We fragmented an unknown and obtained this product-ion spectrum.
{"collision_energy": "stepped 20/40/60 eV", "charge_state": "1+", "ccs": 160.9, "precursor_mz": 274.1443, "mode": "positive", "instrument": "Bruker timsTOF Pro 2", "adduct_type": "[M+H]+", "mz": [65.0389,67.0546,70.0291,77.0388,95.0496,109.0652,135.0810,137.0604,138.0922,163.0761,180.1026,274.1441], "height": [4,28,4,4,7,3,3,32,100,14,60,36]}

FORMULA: C16H19NO3
SMILES: COc1ccc2c(c1)OCCN(C(=O)C1CC=CC1)C2
